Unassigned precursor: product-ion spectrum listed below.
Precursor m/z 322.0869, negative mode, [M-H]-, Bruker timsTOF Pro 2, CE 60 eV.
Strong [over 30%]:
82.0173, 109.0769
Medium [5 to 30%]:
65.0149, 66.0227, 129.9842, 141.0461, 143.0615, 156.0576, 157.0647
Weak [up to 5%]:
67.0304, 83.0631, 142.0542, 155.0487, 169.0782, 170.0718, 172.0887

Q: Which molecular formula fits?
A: C14H17N3O4S
Q: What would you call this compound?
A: 2-[N-methyl-1-(propan-2-yl)-1H-imidazole-4-sulfonamido]benzoic acid
Q: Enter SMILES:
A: CC(C)n1cnc(S(=O)(=O)N(C)c2ccccc2C(=O)O)c1
